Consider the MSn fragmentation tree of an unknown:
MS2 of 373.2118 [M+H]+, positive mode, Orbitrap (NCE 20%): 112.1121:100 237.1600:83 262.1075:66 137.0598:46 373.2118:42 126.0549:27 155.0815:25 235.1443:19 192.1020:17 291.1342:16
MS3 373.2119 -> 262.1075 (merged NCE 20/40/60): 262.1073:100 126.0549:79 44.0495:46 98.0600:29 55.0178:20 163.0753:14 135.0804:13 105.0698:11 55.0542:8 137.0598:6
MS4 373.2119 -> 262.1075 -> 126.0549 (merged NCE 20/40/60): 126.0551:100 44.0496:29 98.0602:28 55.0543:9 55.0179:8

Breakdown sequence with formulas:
C21H29N2O4+ -(C7H13N)-> C14H16NO4+ -(C8H8O2)-> C6H8NO2+
1. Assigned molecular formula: C21H28N2O4
2. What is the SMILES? C(=O)(C1CC(=O)N(C2CCCCC2)C1)N1CCOc2cc(OC)ccc2C1
